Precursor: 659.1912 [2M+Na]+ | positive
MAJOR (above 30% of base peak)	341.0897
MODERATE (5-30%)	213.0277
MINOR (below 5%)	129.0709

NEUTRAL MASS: 318.1004
FORMULA: C19H14N2O3
PRECURSOR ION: C38H28N4NaO6+
FRAGMENTS: 341.0897 C19H14N2NaO3+, 213.0277 C9H6N2NaO3+
SMILES: O=C(OCCC#Cc1ccccc1)c1cnc2ccccn2c1=O
INSTRUMENT: Bruker timsTOF Pro 2
COLLISION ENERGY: 60 eV
CCS: 248.7
